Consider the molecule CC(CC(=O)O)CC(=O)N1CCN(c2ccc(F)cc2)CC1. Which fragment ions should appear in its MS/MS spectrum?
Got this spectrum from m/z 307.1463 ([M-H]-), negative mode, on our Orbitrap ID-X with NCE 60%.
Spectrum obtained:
41.0028 0.22 | 59.0133 0.25 | 83.0496 1.00 | 85.0289 0.06 | 110.0406 0.02 | 127.0395 0.02 | 136.0561 0.06 | 179.0981 0.08
